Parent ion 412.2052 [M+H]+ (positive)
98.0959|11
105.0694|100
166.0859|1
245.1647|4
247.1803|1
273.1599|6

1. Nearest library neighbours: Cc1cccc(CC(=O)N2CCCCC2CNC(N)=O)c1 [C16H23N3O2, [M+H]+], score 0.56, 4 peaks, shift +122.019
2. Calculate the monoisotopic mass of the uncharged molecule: 411.1980
3. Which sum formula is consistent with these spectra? C23H29N3O2S
4. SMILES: c1cc(CNC(=O)C2(C)CCCN(C(=O)Nc3cccc(SC)c3)C2)ccc1C
5. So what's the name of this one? 3-METHYL-N3-[(4-METHYLPHENYL)METHYL]-N1-[3-(METHYLSULFANYL)PHENYL]PIPERIDINE-1,3-DICARBOXAMIDE
6. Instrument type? Orbitrap ID-X
7. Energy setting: NCE 30%
